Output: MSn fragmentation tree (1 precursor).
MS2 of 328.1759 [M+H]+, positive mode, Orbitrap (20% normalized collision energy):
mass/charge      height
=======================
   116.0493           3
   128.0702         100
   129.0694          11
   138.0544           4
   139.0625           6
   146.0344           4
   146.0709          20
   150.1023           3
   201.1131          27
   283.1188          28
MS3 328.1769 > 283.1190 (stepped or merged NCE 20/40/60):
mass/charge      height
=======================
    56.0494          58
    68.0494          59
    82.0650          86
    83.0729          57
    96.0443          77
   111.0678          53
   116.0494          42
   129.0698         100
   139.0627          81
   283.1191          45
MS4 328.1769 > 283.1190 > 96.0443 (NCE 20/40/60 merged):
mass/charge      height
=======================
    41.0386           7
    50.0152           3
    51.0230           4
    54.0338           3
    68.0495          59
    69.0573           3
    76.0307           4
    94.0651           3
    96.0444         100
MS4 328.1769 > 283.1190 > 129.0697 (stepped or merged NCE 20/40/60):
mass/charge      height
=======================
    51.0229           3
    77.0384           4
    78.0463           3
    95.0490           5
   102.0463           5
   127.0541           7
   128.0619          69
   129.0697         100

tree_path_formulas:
C17H22N5O2+ -(C2H7N)-> C15H15N4O2+ -(C10H9N3O)-> C5H6NO+
Q: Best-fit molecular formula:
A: C17H21N5O2
Q: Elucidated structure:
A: CCNC(=O)CCC(=O)N1CC(n2cc(-c3ccccc3)nn2)C1
